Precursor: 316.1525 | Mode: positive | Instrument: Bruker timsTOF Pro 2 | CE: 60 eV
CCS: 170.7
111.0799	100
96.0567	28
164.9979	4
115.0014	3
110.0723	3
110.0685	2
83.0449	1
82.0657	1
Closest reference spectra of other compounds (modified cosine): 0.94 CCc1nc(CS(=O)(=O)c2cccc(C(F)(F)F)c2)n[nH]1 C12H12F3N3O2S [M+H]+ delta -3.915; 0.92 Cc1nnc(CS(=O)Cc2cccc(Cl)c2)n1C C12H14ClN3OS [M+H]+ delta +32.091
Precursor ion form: [M+Na]+
Monoisotopic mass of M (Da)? 293.1627
What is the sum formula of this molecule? C16H23NO4
For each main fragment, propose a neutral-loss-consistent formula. 111.0799 C7H11O+; 96.0567 C6H8O+
Structure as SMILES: Cc1occc1C(=O)N1CCC(OCC2CCOC2)CC1
